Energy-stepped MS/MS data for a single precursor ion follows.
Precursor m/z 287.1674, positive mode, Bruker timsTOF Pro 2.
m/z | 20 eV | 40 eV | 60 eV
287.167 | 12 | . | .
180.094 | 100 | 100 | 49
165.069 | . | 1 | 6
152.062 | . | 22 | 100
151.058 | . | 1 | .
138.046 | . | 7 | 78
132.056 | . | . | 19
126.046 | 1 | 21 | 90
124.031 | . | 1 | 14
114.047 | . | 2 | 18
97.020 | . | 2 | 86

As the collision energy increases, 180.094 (C9H11FN3+) gives way to 152.062 (C7H7FN3+) as the dominant ion.
Adduct: [M+H]+
Fragments: 180.094 C9H11FN3+, 152.062 C7H7FN3+, 138.046 C6H5FN3+, 132.056 C7H6N3+, 126.046 C5H5FN3+, 124.031 C5H3FN3+, 114.047 C4H5FN3+, 97.020 C4H2FN2+
Formula: C16H19FN4
Smiles: CN(CC1CCCN1c1cc(F)ncn1)c1ccccc1
